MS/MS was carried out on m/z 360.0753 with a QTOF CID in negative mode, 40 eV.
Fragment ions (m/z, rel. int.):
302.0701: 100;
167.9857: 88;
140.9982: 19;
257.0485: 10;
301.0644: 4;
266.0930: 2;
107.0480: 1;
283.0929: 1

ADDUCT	[M-H]-
NEUTRAL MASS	361.0829
FRAGMENTS	302.0701 C15H13ClN3O2-, 257.0485 C14H10ClN2O-, 167.9857 C7H3ClNO2-
FORMULA	C17H16ClN3O4
GROUPS	carboxylic acid, amide, benzene ring, pyrimidine, aryl chloride
SMILES	O=C(O)COc1ccc(NC(=O)C2CCc3ncncc3C2)cc1Cl
